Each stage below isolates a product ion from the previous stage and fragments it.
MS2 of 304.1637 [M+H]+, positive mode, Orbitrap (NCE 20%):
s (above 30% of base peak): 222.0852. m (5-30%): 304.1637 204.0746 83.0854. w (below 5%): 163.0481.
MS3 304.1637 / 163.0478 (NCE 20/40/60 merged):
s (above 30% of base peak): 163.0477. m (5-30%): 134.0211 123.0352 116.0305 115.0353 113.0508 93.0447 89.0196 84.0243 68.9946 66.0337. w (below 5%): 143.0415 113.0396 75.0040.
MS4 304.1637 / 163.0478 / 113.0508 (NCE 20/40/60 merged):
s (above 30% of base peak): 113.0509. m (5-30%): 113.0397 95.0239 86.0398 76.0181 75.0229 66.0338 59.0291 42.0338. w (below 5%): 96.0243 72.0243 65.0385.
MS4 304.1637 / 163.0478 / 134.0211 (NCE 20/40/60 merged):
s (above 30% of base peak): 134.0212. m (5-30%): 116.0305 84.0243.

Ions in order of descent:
C14H21F3N3O+, minus C8H15NO gives C6H6F3N2+, minus CF2 gives C5H6FN2+
C14H21F3N3O+, minus C8H15NO gives C6H6F3N2+, minus CH3N gives C5H3F3N+
formula	C14H20F3N3O
smiles	C1CCCCC1N(C)C(=O)Cn1nc(C(F)(F)F)cc1C
